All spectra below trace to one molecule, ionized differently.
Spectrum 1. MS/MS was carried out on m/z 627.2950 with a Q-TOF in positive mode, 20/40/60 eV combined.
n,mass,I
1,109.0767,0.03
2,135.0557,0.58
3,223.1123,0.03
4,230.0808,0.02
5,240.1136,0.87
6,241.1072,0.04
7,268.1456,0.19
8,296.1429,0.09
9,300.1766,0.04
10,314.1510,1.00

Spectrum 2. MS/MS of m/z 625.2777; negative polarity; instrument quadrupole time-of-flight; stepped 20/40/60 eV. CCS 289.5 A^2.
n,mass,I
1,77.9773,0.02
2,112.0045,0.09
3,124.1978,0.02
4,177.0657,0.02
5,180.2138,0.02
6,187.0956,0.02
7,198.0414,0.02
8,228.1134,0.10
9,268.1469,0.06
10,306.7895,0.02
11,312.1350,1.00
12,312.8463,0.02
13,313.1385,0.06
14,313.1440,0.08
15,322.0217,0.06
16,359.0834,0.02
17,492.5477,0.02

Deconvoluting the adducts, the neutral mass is 313.1439 from 627.2950 as [2M+H]+; 313.1425 from 625.2777 as [2M-H]-.
1. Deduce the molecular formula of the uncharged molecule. C17H19N3O3
2. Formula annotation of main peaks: from the [2M-H]- precursor, 312.1350 C17H18N3O3-; 268.1469 C16H18N3O-; 228.1134 C13H14N3O-
3. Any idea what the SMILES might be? C1CC1n1cc(C(=O)Nc2ccc(CC(C)C(=O)O)cc2)cn1
